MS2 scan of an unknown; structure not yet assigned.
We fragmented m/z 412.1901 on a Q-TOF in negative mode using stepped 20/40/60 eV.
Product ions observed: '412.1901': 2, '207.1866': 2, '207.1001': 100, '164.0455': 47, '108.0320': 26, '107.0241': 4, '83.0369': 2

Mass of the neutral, [M-H]- basis: 412.1901 + 1.0073 = 413.1974 Da
formula_candidates=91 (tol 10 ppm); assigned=C20H24FN7O2; error=-0.4 ppm; rdbe=12
Fragment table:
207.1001 C8H11N6O-, loss of C12H12FNO
164.0455 C7H6N3O2-, loss of C13H17FN4
108.0320 C3H2N5-, loss of C17H21FN2O2
Fragment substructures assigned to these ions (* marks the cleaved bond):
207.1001 *NC(c1nc(-c2nnc[nH]2)no1)C(C)C
164.0455 *C(=O)NC(c1nc(*)no1)C(C)C
In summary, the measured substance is CC(C)C(NC(=O)NC1CCC(c2ccc(F)cc2)C1)c1nc(-c2nnc[nH]2)no1, of composition C20H24FN7O2.
